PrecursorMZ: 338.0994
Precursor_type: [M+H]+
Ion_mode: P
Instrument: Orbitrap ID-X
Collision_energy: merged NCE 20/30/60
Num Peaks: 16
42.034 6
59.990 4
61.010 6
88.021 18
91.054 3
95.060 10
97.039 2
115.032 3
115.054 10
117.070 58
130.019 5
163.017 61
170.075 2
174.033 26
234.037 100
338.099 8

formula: C15H19N3O2S2
smiles: C1CN(S(=O)(=O)c2cn(C)cn2)CCSC1c1ccccc1
